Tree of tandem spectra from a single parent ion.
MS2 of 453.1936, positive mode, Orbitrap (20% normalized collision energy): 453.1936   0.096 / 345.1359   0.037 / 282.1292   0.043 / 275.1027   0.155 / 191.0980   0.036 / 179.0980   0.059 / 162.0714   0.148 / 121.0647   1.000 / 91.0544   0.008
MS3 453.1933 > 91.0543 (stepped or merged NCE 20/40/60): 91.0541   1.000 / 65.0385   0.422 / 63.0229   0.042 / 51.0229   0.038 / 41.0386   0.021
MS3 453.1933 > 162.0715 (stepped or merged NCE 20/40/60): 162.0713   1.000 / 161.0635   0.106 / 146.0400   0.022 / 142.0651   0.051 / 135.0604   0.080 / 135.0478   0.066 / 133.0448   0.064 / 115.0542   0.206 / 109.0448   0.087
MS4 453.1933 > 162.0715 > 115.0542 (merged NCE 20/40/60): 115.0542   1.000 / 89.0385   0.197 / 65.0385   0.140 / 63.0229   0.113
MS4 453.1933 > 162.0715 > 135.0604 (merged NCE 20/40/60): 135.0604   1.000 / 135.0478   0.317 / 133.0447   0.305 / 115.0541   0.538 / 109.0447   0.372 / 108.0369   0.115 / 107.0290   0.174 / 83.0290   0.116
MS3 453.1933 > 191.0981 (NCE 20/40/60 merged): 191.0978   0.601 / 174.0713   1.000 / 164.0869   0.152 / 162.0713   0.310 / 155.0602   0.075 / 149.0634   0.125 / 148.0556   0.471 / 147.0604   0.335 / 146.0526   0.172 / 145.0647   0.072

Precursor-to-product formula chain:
C24H26FN4O4+ -(C17H19FN4O4)-> C7H7+
C24H26FN4O4+ -(C14H17N3O4)-> C10H9FN+ -(CH2FN)-> C9H7+
C24H26FN4O4+ -(C14H17N3O4)-> C10H9FN+ -(CHN)-> C9H8F+
C24H26FN4O4+ -(C13H14N2O4)-> C11H12FN2+
Adduct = [M+H]+
Formula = C24H25FN4O4
Smiles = COc1ccccc1CN1C(=O)NC(CCC(=O)NCCc2c[nH]c3ccc(F)cc23)C1=O
